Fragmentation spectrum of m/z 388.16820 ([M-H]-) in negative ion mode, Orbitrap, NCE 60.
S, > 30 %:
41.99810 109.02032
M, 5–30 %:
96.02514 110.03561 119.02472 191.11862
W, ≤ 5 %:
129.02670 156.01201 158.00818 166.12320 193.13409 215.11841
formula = C17H25F2N3O5
smiles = CCCC(CCC)C(=O)Nc1ccn(C2OC(CO)C(O)C2(F)F)c(=O)n1
